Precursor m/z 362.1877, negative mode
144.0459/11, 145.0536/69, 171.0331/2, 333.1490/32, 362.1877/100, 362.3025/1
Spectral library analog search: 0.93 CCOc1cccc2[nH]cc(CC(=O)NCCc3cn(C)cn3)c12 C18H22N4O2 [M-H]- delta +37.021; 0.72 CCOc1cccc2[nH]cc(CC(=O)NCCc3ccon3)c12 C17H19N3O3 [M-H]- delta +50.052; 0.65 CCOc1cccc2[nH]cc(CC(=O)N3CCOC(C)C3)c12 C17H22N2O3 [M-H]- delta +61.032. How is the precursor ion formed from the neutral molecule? [M-H]-. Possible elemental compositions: C22H25N3O2 (+0.8 ppm), C9H24F3N9O3 (-1.2 ppm), C10H28F2N7O3P (-2.6 ppm), C14H29F4N3OS (-4.9 ppm), C10H22F5N9 (+8.7 ppm); 42 CHNOPSFCl formulas within 10 ppm. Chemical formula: C22H25N3O2. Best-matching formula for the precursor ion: C22H24N3O2-. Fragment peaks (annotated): 333.1490 C20H19N3O2-; 145.0536 C9H7NO-; 144.0459 C9H6NO-. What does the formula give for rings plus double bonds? 12. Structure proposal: CCOc1cccc2[nH]cc(CC(=O)NCC3(c4ccccn4)CCC3)c12. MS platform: Bruker timsTOF Pro 2. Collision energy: 20/40/60 eV combined. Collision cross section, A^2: 183.1.
